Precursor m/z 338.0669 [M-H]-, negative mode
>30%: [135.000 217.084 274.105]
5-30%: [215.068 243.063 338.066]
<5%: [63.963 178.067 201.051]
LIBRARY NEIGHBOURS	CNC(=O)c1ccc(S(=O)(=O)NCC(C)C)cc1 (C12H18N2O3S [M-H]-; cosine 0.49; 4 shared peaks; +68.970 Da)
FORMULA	C16H15F2NO3S
SMILES	CNC(=O)CS(=O)(=O)C(c1ccc(F)cc1)c1ccc(F)cc1
INSTRUMENT	Bruker timsTOF Pro 2
COLLISION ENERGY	20 eV
CCS	173.4
